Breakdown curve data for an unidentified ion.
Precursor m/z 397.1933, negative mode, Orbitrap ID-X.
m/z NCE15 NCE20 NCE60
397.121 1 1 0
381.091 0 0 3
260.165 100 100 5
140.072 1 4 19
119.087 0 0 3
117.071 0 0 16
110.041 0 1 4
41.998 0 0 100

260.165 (C16H22NO2-) is most intense at low collision energy but is overtaken by 41.998 (CNO-) at high collision energy.
Q: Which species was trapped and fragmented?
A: [M-H]-
Q: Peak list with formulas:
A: 260.165 C16H22NO2-; 140.072 C7H10NO2-; 117.071 C9H9-; 41.998 CNO-
Q: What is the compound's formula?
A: C23H27FN2O3
Q: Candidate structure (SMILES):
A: CCC(C(=O)NC1CCCC(OC(=O)Nc2ccc(F)cc2)C1)c1ccccc1
